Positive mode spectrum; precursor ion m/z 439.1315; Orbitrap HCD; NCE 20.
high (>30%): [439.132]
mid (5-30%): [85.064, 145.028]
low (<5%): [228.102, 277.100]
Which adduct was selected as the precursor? [M+H]+. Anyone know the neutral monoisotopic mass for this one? 438.1249. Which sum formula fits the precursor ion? C23H23N2O5S+. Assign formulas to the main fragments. 277.100 C14H17N2O2S+; 85.064 C5H9O+. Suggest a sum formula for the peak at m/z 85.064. C5H9O+. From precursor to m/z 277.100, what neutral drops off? C9H6O3. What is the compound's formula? C23H22N2O5S. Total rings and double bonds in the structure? 14. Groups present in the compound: amide, methoxy, benzene ring, furan, thiazole. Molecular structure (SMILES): COc1ccc(OC)c2sc(N(CC3CCCO3)C(=O)c3cc4ccccc4o3)nc12.
